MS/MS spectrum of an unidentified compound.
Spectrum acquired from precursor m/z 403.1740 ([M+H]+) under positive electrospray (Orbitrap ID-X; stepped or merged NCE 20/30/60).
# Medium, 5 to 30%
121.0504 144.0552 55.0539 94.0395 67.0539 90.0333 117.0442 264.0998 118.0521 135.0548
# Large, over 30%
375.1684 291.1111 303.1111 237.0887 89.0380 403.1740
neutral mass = 402.1665
precursor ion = C19H19N10O+
formula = C19H18N10O
smiles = n1cc2ccc(-n3nnc4cnc(Nc5cnn(C6CCOCC6)c5)nc43)cc2[nH]1
name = GCN2-IN-1
